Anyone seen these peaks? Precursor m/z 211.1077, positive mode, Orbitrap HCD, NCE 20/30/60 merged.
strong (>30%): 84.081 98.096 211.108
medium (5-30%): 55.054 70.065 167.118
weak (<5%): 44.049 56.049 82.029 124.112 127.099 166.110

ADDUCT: [M+H]+
FORMULA: C10H14N2O3
SMILES: O=C(O)c1cc(CN2CCCCC2)on1
